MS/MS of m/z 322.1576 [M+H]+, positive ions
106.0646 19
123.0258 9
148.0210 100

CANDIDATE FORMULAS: C11H24ClN7S (+0.3 ppm), C16H23N3O2S (-2.4 ppm), C17H24NO3P (+2.9 ppm); 16 CHNOPSFCl formulas within 5 ppm
FORMULA: C16H23N3O2S
FRAGMENTS: 148.0210 C8H6NS+, 106.0646 C7H8N+
SMILES: CCCC(=O)NC(=S)Nc1ccc(CN2CCOCC2)cc1
INSTRUMENT: Orbitrap ID-X
COLLISION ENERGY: NCE 60
